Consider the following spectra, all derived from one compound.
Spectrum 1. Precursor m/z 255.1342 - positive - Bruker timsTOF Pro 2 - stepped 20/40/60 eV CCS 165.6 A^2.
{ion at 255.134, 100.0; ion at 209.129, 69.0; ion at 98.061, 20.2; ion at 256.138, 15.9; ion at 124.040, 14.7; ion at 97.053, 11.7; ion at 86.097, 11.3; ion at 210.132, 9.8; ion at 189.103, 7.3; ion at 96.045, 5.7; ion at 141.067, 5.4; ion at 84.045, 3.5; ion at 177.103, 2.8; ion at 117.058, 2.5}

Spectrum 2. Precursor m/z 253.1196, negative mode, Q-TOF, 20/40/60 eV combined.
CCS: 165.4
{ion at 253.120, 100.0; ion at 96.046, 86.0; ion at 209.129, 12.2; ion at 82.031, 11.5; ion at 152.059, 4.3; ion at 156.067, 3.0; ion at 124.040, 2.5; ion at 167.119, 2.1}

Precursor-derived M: 254.1269 from 255.1342 as [M+H]+; 254.1269 from 253.1196 as [M-H]-.
1. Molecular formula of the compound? C12H18N2O4
2. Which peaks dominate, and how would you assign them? from the [M+H]+ precursor, 209.129 C11H17N2O2+; 124.040 C6H6NO2+; 98.061 C5H8NO+; 97.053 C5H7NO+; 86.097 C5H12N+
3. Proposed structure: CC(C)(C)C(NC(=O)c1oc(C)nc1C)C(=O)O
